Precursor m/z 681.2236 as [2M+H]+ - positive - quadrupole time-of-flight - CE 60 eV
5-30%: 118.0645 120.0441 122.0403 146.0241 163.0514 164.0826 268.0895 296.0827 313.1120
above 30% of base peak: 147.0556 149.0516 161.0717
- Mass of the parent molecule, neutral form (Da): 340.1084
- Which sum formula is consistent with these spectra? C16H13FN6O2
- Identify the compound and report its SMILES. C(N)(=O)c1ccc(NC(=O)Cn2nnc(-c3cccc(F)c3)n2)cc1
